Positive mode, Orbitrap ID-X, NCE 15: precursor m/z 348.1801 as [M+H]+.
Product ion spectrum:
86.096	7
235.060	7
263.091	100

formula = C19H25NO5
fragments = 263.091 C14H15O5+, 235.060 C12H11O5+, 86.096 C5H12N+
neutral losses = C5H11N (piperidine) to 263.091
smiles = CCOC(=O)c1c(C)oc2c(CN3CCCCC3)cc(OC)c(O)c12
